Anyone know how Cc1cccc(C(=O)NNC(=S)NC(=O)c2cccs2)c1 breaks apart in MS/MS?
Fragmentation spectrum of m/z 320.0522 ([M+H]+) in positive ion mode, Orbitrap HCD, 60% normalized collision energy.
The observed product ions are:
tall (above 30% of base peak): 91.0544 [C7H7+], 109.0651, 119.0496 [C8H7O+]
medium (5-30%): 110.9903 [C5H3OS+], 119.0606 [C7H7N2+]
short (below 5%): 65.0388
